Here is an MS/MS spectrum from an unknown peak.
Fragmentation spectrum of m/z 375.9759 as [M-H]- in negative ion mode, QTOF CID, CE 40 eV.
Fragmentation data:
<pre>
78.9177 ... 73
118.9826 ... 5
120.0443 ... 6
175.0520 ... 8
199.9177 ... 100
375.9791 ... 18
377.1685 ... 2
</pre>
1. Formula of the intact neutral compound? C15H12BrN3O2S
2. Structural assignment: NC(=O)c1ccc(CNC(=O)c2cc3cc(Br)sc3[nH]2)cc1
